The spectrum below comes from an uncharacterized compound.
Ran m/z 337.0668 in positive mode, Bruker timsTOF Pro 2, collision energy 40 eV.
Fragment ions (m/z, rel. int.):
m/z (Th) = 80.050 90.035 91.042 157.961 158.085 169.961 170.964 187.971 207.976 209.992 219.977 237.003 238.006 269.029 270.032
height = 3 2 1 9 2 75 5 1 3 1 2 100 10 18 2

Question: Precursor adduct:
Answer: [M+H]+
Question: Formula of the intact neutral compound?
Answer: C14H17BrN4O
Question: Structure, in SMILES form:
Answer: COC1CC(c2ncc[nH]2)N(Cc2ccc(Br)cn2)C1
